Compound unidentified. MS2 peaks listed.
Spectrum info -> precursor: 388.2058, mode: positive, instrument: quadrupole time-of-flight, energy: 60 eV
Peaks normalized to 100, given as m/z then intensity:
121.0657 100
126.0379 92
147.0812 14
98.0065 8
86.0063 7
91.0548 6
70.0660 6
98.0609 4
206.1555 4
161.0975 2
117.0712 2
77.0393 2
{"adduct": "[M+H]+", "diagnostic_ions": "91.0548 = benzyl/tropylium, 77.0393 = phenyl", "formula": "C21H29N3O2S", "groups": "amide; methoxy; secondary amine; benzene ring; thiazole", "smiles": "COc1ccc(C2CCCCCN2C(=O)CNC(C)(C)c2nccs2)cc1"}
